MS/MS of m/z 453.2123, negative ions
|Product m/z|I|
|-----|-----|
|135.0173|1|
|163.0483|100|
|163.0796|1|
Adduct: [M+HCOO]-
Formula: C21H27F3N4O
Fragments: 163.0483 C6H6F3N2-
Smiles: CCn1cc(C(=O)NCC(c2ccccc2)N2CCC(C)CC2)c(C(F)(F)F)n1
Instrument: Bruker timsTOF Pro 2
Collision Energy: 40 eV
Ccs: 209.4
